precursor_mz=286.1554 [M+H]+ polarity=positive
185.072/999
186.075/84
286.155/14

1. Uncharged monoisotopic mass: 285.1477
2. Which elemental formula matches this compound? C16H19N3O2
3. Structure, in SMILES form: COCC1(NC(=O)c2ccc(-n3cccn3)c(C)c2)CC1
4. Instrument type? Bruker timsTOF Pro 2
5. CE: 20 eV
6. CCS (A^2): 171.4
